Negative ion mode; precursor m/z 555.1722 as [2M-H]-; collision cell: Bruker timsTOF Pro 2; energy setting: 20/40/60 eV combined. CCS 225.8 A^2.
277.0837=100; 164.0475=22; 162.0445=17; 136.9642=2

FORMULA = C13H14N2O5
FRAGMENTS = 277.0837 C13H13N2O5-; 162.0445 C8H6N2O2-
GROUPS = carboxylic acid; amide; furan
SMILES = c1(C(C)C)cc(C(=O)NCc2ccc(C(=O)O)o2)no1
